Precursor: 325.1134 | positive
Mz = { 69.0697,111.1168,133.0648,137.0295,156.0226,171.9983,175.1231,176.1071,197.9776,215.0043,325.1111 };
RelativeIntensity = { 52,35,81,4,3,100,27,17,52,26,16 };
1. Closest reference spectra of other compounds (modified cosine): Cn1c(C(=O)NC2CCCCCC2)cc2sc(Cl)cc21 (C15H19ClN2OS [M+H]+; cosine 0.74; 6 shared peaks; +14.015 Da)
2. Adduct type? [M+H]+
3. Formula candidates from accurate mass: C16H21ClN2OS (-0.6 ppm), C13H16N4O6 (-2.7 ppm), C13H19ClF2N2O3 (+2.8 ppm); 28 CHNOPSFCl formulas within 5 ppm
4. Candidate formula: C16H21ClN2OS
5. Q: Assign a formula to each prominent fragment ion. 197.9776 C8H5ClNOS+, 171.9983 C7H7ClNS+, 69.0697 C5H9+
6. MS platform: Orbitrap ID-X
7. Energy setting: 30% (normalized)
